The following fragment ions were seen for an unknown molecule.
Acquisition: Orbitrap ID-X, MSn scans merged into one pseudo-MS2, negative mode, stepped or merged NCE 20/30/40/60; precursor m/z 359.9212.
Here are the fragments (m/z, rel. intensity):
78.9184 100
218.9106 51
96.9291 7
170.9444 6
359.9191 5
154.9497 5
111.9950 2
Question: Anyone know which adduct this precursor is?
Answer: [M-H]-
Question: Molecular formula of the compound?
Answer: C11H9BrClN3O2S
Question: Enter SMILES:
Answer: O=S(=O)(NNc1cccc(Cl)n1)c1ccc(Br)cc1
Question: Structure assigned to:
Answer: 4-bromo-N'-(6-chloro-2-pyridinyl)benzenesulfonohydrazide
